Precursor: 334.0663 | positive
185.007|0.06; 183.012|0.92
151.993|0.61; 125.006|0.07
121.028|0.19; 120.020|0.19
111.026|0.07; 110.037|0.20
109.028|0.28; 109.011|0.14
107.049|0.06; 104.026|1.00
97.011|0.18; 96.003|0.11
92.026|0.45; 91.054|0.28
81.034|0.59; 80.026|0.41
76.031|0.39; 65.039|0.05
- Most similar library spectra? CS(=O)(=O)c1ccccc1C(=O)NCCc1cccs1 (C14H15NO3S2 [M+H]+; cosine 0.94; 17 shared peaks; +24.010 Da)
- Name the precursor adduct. [M+H]+
- Neutral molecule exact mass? 333.0583
- Predicted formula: C15H12FN3O3S
- Structural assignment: CS(=O)(=O)c1ccccc1C(=O)Nc1nc2c(F)cccc2[nH]1
- Instrument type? Bruker timsTOF Pro 2
- Energy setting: 60 eV
- Collision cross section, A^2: 164.8
